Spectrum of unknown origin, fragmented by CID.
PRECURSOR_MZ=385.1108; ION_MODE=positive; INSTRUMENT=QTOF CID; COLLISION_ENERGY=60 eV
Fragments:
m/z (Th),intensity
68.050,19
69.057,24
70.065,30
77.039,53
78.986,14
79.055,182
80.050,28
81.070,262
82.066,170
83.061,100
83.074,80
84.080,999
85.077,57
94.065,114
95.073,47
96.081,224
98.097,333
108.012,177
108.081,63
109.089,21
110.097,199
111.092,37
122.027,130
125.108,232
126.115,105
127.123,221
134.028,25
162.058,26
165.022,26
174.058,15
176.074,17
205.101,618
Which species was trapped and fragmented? [M+H]+. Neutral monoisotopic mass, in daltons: 384.1023. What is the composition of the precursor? C16H22ClN4O3S+. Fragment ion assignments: 127.123 C7H15N2+; 125.108 C7H13N2+; 110.097 C7H12N+; 98.097 C6H12N+; 96.081 C6H10N+; 84.080 C5H10N+; 81.070 C6H9+; 79.055 C6H7+. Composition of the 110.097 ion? C7H12N+. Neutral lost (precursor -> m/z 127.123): C9H7ClN2O3S. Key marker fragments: 84.080 = tetrahydropyridinium (piperidine type). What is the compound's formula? C16H21ClN4O3S. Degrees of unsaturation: 8. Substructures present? tertiary amine, sulfonamide, benzene ring, piperidine, aryl chloride. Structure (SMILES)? CS(=O)(=O)NCC1CCCCN1Cc1nc(-c2ccc(Cl)cc2)no1.
